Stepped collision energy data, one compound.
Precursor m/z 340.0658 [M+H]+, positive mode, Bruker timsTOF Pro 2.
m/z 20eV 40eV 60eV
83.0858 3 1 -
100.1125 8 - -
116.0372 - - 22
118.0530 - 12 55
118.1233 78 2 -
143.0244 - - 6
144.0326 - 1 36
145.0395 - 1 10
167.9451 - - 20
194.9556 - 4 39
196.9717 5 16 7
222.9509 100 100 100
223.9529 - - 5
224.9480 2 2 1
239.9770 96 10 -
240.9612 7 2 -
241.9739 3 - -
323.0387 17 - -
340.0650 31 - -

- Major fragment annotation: 323.0387 C14H16BrN2O2+; 239.9770 C8H7BrN3O+; 222.9509 C8H4BrN2O+; 196.9717 C7H6BrN2+; 194.9556 C7H4BrN2+; 144.0326 C8H4N2O+; 118.1233 C6H16NO+; 118.0530 C7H6N2+
- Chemical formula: C14H18BrN3O2
- Structure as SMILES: c12cc(Br)cnc1[nH]cc2C(=O)NC(C)(CO)CCC
